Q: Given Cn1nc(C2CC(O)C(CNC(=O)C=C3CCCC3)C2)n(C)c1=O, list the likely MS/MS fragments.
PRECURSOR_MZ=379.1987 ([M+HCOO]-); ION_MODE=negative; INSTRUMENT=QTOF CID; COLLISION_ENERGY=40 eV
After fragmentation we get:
107.048, 6.2%; 124.076, 32.2% <C7H10NO->; 140.083, 59.3% <C6H10N3O->; 167.070, 8.2%; 178.098, 52.3% <C9H12N3O->; 225.137, 6.7% <C10H17N4O2->; 251.112, 7.0% <C11H15N4O3->; 333.194, 100.0% <C17H25N4O3->
